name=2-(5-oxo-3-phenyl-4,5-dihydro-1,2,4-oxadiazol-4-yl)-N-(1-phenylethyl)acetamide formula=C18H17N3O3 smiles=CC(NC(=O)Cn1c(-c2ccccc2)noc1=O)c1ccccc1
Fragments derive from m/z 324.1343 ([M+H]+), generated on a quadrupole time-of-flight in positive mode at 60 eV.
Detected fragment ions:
Peak,m/z (Th),Intensity,label
1,77.039,66,C6H5+
2,79.054,19,C6H7+
3,103.054,30,C8H7+
4,104.062,4,C8H8+
5,105.071,100,C8H9+
6,131.060,13,C8H7N2+
CCS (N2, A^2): 182.0
